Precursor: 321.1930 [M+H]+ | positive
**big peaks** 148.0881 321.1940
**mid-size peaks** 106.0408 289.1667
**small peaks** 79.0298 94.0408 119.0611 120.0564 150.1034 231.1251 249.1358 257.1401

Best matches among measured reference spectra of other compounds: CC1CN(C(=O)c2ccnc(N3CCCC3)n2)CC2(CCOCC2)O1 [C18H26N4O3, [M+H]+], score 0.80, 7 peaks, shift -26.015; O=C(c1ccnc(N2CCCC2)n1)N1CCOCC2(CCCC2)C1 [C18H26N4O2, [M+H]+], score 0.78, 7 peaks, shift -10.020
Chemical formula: C16H24N4O3
Assign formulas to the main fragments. 289.1667 C15H21N4O2+, 148.0881 C8H10N3+, 106.0408 C5H4N3+, 94.0408 C4H4N3+, 79.0298 C4H3N2+
Losses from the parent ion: CH4O (methanol) to 289.1667
SMILES: COCC1CC(OC)CN1C(=O)c1ccnc(N2CCCC2)n1
Instrument: Bruker timsTOF Pro 2
Energy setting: 20/40/60 eV combined
CCS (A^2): 177.5
